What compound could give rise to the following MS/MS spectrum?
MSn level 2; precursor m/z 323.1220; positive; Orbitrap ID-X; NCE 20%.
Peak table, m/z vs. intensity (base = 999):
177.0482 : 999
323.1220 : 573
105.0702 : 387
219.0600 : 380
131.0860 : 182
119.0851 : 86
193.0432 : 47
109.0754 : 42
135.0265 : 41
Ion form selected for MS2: [M+H]+. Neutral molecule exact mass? 322.1140. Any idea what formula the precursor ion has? C19H19N2OS+. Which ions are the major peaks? 219.0600 C11H11N2OS+, 177.0482 C9H9N2S+, 135.0265 C8H7S+, 131.0860 C10H11+, 119.0851 C9H11+, 105.0702 C8H9+. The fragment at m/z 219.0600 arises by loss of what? C8H8. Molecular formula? C19H18N2OS. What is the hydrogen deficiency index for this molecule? 12. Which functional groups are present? amide; benzene ring; thiophene. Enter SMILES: CC(CC=NNC(=O)c1csc2ccccc12)c1ccccc1.
